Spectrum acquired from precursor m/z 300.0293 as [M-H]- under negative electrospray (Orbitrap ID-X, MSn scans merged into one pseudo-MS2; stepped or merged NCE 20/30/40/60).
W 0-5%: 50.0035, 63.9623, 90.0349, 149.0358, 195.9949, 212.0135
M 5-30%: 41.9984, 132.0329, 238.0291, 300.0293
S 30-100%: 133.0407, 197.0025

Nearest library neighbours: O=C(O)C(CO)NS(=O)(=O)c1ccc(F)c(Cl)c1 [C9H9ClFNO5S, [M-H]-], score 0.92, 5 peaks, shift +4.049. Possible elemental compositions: C13H8ClN5O2 (-0.3 ppm), C10H11N3O6S (-0.9 ppm), C16H9F2NOS (-2.4 ppm), C8H11ClF3N5S (-3.3 ppm); 31 CHNOPSFCl formulas within 5 ppm. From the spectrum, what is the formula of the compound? C10H11N3O6S. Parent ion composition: C10H10N3O6S-. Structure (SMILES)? c1c(S(=O)(=O)NC(CO)C(=O)O)ccc2[nH]c(=O)[nH]c12.
